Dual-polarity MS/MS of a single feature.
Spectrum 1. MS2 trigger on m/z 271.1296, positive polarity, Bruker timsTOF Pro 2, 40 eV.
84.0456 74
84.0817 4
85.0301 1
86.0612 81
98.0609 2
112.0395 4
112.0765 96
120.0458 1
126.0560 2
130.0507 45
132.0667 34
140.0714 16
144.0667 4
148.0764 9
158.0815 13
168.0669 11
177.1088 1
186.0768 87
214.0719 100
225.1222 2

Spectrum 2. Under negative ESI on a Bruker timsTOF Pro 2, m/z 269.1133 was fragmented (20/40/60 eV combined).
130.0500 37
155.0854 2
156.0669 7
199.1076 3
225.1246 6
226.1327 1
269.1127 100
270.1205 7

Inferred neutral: 270.1223 from 271.1296 as [M+H]+; 270.1206 from 269.1133 as [M-H]-
{"formula": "C12H18N2O5", "fragments": "from the [M+H]+ precursor, 214.0719 C9H12NO5+; 186.0768 C8H12NO4+; 112.0765 C6H10NO+; 86.0612 C4H8NO+; 84.0456 C4H6NO+", "smiles": "CCN1CC(C(=O)N2CCOC(C(=O)O)C2)CC1=O"}
